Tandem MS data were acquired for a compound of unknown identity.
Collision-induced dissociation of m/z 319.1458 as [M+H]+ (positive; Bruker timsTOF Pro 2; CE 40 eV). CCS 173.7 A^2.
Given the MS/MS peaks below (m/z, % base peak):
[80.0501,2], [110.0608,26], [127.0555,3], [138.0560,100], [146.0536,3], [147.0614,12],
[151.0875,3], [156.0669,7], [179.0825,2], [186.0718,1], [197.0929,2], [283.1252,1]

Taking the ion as [M+H]+, the neutral mass is 319.1458 - 1.0073 = 318.1385 Da.
Formula: C17H19FN2O3, +1.7 ppm, RDBE 9 (one of 45 candidates at 10 ppm).
Can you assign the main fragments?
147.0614 C10H8F+, loss of C7H12N2O3
146.0536 C10H7F+, loss of C7H13N2O3
The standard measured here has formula C17H19FN2O3 and structure CCCc1nc(C(=O)N2CC(O)CC2c2cccc(F)c2)co1.
